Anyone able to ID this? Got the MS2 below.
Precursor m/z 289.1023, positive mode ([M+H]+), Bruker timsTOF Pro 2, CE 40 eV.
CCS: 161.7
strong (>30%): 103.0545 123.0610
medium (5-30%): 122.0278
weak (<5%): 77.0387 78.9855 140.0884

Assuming [M+H]+, subtracting the adduct gives 289.1023 - 1.0073 = 288.0950 Da for the neutral.
formula_candidates=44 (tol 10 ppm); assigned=C12H17FN2O3S; error=+2.2 ppm; rdbe=5
Fragment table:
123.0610 C8H8F+, loss of C4H10N2O3S
122.0278 C3H8NO2S+, loss of C9H10FNO
103.0545 C8H7+, loss of C4H11FN2O3S
77.0387 C6H5+, loss of C6H13FN2O3S; phenyl
Structure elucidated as CC(NS(C)(=O)=O)C(=O)NCCc1ccc(F)cc1; its formula is C12H17FN2O3S.
